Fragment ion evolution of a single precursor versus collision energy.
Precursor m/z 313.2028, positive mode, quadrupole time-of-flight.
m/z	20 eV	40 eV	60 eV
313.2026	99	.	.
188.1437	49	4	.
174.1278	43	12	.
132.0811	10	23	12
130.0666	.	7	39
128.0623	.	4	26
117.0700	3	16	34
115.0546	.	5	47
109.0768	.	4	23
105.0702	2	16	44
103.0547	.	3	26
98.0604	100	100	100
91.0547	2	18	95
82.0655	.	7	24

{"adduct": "[M+H]+", "fragments": "188.1437 C13H18N+; 174.1278 C12H16N+; 132.0811 C9H10N+; 130.0666 C9H8N+; 128.0623 C10H8+; 117.0700 C9H9+; 115.0546 C9H7+; 105.0702 C8H9+", "formula": "C18H24N4O", "smiles": "Cc1c(C(=O)N2CCC(C)(C)C(c3ccccc3)C2)nnn1C"}
